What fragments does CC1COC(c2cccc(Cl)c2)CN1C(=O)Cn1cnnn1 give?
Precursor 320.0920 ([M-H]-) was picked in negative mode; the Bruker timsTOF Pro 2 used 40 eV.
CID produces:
{72.010 | 3; 105.044 | 4; 111.002 | 11 = C6H4Cl-; 112.003 | 6; 127.025 | 3; 141.010 | 5; 153.012 | 100 = C8H6ClO-}
CCS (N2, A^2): 178.7
